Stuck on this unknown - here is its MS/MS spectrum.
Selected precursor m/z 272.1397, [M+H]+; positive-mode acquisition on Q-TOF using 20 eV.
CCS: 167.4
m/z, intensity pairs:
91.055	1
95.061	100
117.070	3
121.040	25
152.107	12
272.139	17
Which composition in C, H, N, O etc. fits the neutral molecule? C15H17N3O2
Connectivity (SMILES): O=C(Nc1ccncc1)NC(CO)Cc1ccccc1
